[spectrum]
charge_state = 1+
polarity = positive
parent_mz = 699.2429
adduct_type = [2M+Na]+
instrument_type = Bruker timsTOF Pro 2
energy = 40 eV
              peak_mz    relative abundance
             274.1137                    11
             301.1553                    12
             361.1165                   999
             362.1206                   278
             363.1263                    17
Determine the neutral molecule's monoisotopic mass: 338.1267
Predicted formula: C19H18N2O4
Major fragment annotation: 361.1165 C19H18N2NaO4+
